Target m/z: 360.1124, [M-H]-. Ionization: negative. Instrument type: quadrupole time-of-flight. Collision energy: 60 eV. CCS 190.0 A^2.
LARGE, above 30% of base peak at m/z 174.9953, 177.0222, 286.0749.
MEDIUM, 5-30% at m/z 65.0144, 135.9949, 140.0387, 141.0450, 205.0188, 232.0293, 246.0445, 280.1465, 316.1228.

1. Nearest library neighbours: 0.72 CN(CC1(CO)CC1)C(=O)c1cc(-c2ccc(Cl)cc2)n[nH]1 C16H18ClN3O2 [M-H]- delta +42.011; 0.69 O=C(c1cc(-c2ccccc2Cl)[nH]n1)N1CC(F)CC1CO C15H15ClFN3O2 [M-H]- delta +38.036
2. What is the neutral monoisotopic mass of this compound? 361.1193
3. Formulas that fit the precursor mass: C18H20ClN3O3 (+1.0 ppm), C19H15F4N3 (-1.5 ppm), C22H20NO2P (-9.7 ppm); 88 CHNOPSFCl formulas within 10 ppm
4. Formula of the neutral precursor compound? C18H20ClN3O3
5. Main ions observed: 316.1228 C17H19ClN3O-; 286.0749 C15H13ClN3O-; 177.0222 C9H6ClN2-
6. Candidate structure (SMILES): O=C(O)CCC1CCCN(C(=O)c2cc(-c3ccc(Cl)cc3)[nH]n2)C1
7. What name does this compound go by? 3-{1-[5-(4-chlorophenyl)-1H-pyrazole-3-carbonyl]piperidin-3-yl}propanoic acid
